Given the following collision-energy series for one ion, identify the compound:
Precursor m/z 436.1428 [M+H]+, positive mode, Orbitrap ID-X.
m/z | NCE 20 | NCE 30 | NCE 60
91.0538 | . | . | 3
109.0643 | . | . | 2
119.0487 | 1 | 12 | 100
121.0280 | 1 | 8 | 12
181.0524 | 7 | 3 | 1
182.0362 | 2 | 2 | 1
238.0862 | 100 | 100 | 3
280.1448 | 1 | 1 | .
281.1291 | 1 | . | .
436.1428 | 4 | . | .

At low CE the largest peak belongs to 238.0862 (C15H12NO2+); by high CE, 119.0487 (C8H7O+) is largest.
For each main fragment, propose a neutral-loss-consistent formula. 238.0862 C15H12NO2+; 119.0487 C8H7O+
Deduce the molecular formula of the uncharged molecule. C24H22ClN3O3
Canonical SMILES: N(CCNC(=O)c1ccccc1Cl)C(=O)c1ccc(NC(=O)c2ccc(C)cc2)cc1
